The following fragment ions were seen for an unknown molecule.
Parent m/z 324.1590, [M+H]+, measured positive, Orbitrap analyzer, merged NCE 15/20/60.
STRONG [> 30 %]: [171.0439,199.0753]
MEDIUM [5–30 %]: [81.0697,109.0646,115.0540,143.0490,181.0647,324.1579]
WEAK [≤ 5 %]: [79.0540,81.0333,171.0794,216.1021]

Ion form [M+H]+; neutral M computed as 324.1590 - 1.0073 = 323.1517.
With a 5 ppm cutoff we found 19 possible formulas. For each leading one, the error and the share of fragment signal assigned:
C20H21NO3 -1.3 ppm, 99%
C15H22ClN5O +1.3 ppm, 97%
C14H22N5O2P +1.9 ppm, 97%
C13H21N7OS -3.4 ppm, 97%
C13H18FN7O2 +3.5 ppm, 97%
Result: C20H21NO3 (-1.3 ppm, RDBE 11). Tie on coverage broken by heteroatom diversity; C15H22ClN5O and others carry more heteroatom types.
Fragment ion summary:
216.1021 C13H14NO2+, loss of C7H8O
199.0753 C13H11O2+, loss of C7H11NO
181.0647 C13H9O+, loss of C7H13NO2
171.0439 C11H7O2+, loss of C9H15NO
143.0490 C10H7O+, loss of C10H15NO2
115.0540 C9H7+, loss of C11H15NO3
109.0646 C7H9O+, loss of C13H13NO2
81.0697 C6H9+, loss of C14H13NO3
79.0540 C6H7+, loss of C14H15NO3
Fragments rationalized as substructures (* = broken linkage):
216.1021 *NC(=O)c1c(OCC)ccc2ccccc12
199.0753 *C(=O)c1c(OCC)ccc2ccccc12
171.0439 *Oc1ccc2ccccc2c1C(*)=O
143.0490 *Oc1ccc2ccccc2c1*
Formula C20H21NO3 - structure CCOc1ccc2ccccc2c1C(=O)NC(C)Cc1ccoc1.
